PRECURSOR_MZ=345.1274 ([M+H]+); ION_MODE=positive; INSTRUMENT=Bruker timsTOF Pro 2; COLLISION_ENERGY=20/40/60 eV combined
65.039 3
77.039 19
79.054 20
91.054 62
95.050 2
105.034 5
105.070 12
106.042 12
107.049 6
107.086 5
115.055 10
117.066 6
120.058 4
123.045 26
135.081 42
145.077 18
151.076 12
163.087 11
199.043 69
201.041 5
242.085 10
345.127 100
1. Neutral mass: 344.1195
2. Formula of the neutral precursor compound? C18H20N2O3S
3. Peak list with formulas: 199.043 C9H11O3S+; 145.077 C9H9N2+; 135.081 C9H11O+; 106.042 C7H6O+; 105.070 C8H9+; 91.054 C7H7+; 79.054 C6H7+; 77.039 C6H5+
4. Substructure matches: sulfonamide, benzene ring
5. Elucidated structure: CCOc1ccc(S(=O)(=O)N2CCN=C2c2ccccc2)cc1C
